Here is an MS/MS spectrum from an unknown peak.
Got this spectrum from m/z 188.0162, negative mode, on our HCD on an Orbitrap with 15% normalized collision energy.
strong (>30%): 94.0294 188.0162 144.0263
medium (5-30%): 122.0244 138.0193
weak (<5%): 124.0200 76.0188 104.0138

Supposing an [M-H]- ion, M works out to 188.0162 + 1.0073 = 189.0235 Da.
How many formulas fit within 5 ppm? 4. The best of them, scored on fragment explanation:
C5H7F4NS -0.3 ppm, 5%
C7H5F2NO3 -1.4 ppm, 100%
C10H4FNO2 +4.6 ppm, 4%
Checked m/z 94.0294 again - fits C5H4NO- under C7H5F2NO3, nothing fits under C5H7F4NS.
Best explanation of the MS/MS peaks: C7H5F2NO3 (-1.4 ppm, RDBE 5).
Fragment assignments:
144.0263 C6H4F2NO-, loss of carbon dioxide (CO2)
138.0193 C6H4NO3-, loss of CF2
124.0200 C6H3FNO-, loss of CHFO2
122.0244 C6H4NO2-, loss of CF2O
94.0294 C5H4NO-, loss of C2F2O2
The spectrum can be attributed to 6-(Difluoromethoxy)picolinic acid, C7H5F2NO3, O=C(O)c1cccc(OC(F)F)n1.
